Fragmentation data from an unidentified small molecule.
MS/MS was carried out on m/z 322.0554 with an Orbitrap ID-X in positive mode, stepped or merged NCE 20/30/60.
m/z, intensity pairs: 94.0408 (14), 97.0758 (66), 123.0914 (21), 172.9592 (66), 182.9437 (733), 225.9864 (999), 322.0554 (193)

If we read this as [M+H]+, the neutral should be 322.0554 - 1.0073 = 321.0481 Da.
The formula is C14H16BrN3O (+1.4 ppm, RDBE 8).
Explaining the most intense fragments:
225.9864 C9H9BrNO+, loss of C5H8N2
182.9437 C7H4BrO+, loss of C7H13N3
97.0758 C5H9N2+, loss of C9H8BrNO
Here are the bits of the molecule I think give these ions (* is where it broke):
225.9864 *CCNC(=O)c1cccc(Br)c1
182.9437 *C(=O)c1cccc(Br)c1
97.0758 *n1nc(C)cc1C
In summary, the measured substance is Cc1cc(C)n(CCNC(=O)c2cccc(Br)c2)n1, of composition C14H16BrN3O.
